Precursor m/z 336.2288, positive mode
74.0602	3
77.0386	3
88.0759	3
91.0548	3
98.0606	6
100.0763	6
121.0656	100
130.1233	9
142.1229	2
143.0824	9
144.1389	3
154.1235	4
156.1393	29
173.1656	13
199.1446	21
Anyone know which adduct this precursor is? [M+H]+. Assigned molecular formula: C18H29N3O3. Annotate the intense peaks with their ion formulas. 199.1446 C10H19N2O2+; 156.1393 C9H18NO+; 121.0656 C8H9O+. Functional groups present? methoxy, tertiary amine, urea, benzene ring, morpholine. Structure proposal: COc1ccc(CNC(=O)NCC2CN(CC(C)C)CCO2)cc1. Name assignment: 3-[(4-methoxyphenyl)methyl]-1-{[4-(2-methylpropyl)morpholin-2-yl]methyl}urea. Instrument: Bruker timsTOF Pro 2. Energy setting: 40 eV. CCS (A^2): 179.8.
